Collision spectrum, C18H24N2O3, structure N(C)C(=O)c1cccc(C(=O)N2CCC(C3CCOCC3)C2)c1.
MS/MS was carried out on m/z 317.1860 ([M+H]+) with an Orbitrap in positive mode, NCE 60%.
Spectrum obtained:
ms2 <- data.frame(mass_to_charge = c(65.038, 67.054, 79.054, 95.049, 103.017, 105.033, 106.065, 111.044, 133.028, 134.060, 152.070, 162.055),
  abundance = c(0.06, 0.02, 0.03, 0.02, 0.04, 0.06, 1.00, 0.03, 0.16, 0.38, 0.13, 0.80),
  ion = c("C5H5+", "C5H7+", "C6H7+", "C6H7O+", "C7H3O+", "C7H5O+", "C7H8N+", NA, "C8H5O2+", "C8H8NO+", "C8H10NO2+", "C9H8NO2+"))
